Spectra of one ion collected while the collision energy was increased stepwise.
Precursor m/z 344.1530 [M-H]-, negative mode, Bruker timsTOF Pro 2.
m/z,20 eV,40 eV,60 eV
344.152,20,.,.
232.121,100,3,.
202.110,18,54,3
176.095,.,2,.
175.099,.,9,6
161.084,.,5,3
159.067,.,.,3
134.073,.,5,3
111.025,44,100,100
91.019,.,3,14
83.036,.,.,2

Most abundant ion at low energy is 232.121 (C11H14N5O-); at high energy it is 111.025 (C6H4FO-).
1. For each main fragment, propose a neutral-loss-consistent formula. 232.121 C11H14N5O-; 202.110 C10H12N5-; 111.025 C6H4FO-; 91.019 C6H3O-
2. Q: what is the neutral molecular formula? C17H20FN5O2
3. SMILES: c1(C(C)C)cc(NCC(O)COc2cccc(F)c2)n2ncnc2n1
